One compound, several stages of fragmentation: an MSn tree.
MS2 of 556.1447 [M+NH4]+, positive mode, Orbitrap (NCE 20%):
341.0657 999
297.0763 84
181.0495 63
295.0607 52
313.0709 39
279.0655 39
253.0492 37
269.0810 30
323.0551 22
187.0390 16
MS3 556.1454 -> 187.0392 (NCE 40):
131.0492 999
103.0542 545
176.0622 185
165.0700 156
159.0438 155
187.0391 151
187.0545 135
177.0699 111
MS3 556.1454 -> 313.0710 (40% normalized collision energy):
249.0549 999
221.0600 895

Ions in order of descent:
C27H26NO12+ -(C16H19NO9)-> C11H7O3+
C27H26NO12+ -(C10H13NO6)-> C17H13O6+
Formula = C27H22O12
Class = Phenylpropanoids and polyketides > 2-arylbenzofuran flavonoids
Smiles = Oc1ccc(C=CC(=O)O)c2c1OC(c1ccc(O)c(O)c1)C2C(=O)OC(Cc1ccc(O)c(O)c1)C(=O)O
